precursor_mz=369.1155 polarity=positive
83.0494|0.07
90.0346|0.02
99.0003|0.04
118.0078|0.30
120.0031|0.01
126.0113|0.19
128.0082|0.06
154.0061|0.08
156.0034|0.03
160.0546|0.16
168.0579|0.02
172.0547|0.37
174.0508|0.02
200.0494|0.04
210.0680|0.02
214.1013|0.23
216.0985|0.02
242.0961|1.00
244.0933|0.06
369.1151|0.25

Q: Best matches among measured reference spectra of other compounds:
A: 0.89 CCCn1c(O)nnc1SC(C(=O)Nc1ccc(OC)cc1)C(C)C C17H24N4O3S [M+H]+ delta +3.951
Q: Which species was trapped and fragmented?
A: [M+H]+
Q: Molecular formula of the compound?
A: C16H21ClN4O2S
Q: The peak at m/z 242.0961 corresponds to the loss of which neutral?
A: C6H6ClN
Q: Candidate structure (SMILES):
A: CCCn1c(O)nnc1SC(C(=O)Nc1ccccc1Cl)C(C)C
Q: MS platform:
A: Bruker timsTOF Pro 2
Q: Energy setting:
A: 20/40/60 eV combined
Q: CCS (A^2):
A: 187.6
